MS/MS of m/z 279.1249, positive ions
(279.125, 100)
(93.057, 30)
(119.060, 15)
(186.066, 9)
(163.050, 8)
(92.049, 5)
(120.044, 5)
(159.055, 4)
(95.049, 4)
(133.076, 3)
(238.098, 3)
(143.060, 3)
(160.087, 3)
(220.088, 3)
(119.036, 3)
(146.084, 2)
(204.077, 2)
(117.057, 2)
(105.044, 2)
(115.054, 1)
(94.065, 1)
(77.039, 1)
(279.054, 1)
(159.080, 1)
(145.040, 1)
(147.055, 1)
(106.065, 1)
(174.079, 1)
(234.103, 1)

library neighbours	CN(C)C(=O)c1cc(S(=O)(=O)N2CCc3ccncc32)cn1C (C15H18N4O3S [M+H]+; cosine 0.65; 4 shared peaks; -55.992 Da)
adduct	[M+H]+
candidate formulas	C16H14N4O (+3.1 ppm), C12H19FO6 (+3.8 ppm), C16H22S2 (+4.8 ppm); 12 CHNOPSFCl formulas within 5 ppm
formula	C16H14N4O
precursor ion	C16H15N4O+
class	Amino acids, peptides, and analogues
smiles	CC1=NN(c2ccccc2)C(=O)C1N=Nc1ccccc1
instrument	Orbitrap ID-X
collision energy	20% (normalized)
